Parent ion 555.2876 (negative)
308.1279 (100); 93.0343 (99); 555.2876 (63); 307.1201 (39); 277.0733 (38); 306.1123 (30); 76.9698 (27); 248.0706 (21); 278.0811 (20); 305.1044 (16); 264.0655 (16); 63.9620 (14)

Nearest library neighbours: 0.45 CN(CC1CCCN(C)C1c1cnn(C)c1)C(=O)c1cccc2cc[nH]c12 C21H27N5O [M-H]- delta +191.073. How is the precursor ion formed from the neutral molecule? [M-H]-. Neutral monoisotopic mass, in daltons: 556.2971. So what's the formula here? C31H44N2O5S. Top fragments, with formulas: 308.1279 C19H18NO3-; 307.1201 C19H17NO3-; 93.0343 C6H5O-. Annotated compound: Dronedarone. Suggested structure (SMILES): CCCCc1oc2ccc(NS(C)(=O)=O)cc2c1C(=O)c1ccc(OCCCN(CCCC)CCCC)cc1. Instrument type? Orbitrap ID-X, MSn scans merged into one pseudo-MS2. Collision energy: merged NCE 20/40/60.
